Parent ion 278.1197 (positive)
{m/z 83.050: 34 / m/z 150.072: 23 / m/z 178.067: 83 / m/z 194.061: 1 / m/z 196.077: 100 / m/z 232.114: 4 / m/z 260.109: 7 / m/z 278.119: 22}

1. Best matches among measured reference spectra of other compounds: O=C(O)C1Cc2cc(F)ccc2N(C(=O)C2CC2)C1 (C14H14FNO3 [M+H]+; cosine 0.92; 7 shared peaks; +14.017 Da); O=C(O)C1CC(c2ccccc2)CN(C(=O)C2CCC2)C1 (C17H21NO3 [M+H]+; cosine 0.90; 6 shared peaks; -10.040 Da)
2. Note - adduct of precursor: [M+H]+
3. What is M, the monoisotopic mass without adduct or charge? 277.1114
4. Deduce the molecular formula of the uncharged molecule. C15H16FNO3
5. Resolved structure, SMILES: c1cc(F)cc2c1N(C(=O)C1CCC1)CC(C(=O)O)C2
6. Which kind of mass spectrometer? Bruker timsTOF Pro 2
7. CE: 20 eV
8. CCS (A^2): 159.6
